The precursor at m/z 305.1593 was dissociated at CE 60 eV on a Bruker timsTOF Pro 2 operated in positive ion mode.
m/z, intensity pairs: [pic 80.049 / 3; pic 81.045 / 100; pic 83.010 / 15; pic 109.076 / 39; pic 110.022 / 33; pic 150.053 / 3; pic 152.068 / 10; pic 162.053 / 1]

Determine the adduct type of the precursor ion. [M+H]+. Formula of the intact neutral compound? C13H19F3N4O. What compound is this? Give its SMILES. CCn1ccc(CNC(=O)C2CCN(CC(F)(F)F)C2)n1.
